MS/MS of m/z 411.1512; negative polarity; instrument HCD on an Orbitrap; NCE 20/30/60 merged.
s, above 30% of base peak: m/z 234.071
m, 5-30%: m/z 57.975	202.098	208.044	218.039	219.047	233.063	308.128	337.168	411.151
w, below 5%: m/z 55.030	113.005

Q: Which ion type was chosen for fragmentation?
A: [M-H]-
Q: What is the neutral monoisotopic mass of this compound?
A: 412.1569
Q: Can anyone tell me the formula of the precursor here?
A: C21H23N4O3S-
Q: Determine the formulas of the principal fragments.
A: 234.071 C11H12N3OS-, 219.047 C10H9N3OS-, 57.975 CNS-
Q: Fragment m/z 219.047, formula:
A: C10H9N3OS-
Q: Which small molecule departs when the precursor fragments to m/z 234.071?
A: C10H11NO2
Q: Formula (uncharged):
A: C21H24N4O3S
Q: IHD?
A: 12
Q: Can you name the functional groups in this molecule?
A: amide, methoxy, thioether, benzene ring
Q: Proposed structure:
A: CCOc1ccc(NC(=O)CSc2nnc(Cc3ccc(OC)cc3)n2C)cc1
